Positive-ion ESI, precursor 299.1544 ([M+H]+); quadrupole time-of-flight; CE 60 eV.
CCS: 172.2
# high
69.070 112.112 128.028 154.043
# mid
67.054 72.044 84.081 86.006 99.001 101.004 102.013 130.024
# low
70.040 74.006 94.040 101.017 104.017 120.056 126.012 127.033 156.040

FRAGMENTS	154.043 C6H8N3S+; 128.028 C4H6N3S+; 112.112 C7H14N+; 84.081 C5H10N+; 69.070 C5H9+
FORMULA	C13H22N4O2S
SMILES	O=C(NC1CCCC1)C(C)Sc1nncn1CCOC
